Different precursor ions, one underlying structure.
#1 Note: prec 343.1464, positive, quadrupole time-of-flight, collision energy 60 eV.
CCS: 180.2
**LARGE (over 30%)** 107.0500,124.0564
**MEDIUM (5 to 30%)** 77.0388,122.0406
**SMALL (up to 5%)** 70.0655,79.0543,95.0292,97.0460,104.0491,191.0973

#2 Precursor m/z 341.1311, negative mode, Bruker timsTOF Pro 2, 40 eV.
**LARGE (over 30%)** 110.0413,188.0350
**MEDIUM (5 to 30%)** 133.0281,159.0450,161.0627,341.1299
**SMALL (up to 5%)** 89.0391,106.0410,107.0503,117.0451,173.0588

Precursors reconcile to 342.1391 from 343.1464 as [M+H]+; 342.1384 from 341.1311 as [M-H]-.
{"formula": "C19H19FN2O3", "fragments": "from the [M+H]+ precursor, 124.0564 C7H7FN+, 122.0406 C7H5FN+, 79.0543 C6H7+, 77.0388 C6H5+", "smiles": "CN(C(=O)Cc1cccc(O)c1)C1CCN(c2ccccc2F)C1=O"}
